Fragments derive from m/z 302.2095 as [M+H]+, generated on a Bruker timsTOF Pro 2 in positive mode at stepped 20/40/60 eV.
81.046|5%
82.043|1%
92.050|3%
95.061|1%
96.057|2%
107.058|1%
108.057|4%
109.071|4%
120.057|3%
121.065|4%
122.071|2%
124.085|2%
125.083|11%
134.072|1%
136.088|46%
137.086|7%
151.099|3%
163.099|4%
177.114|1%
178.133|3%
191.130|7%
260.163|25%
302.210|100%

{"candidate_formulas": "C17H26F3N (+1.6 ppm), C14H27F4NO (-2.2 ppm), C15H23N7 (+2.4 ppm), C14H28ClN5 (-3.7 ppm), C14H27N3O4 (+6.9 ppm); 9 CHNOPSFCl formulas within 10 ppm", "formula": "C15H23N7", "precursor_ion": "C15H24N7+", "neutral_losses": "C3H6 (propene) to 260.163", "smiles": "CNc1cc(N2CCCC(c3nncn3C(C)C)C2)ncn1"}
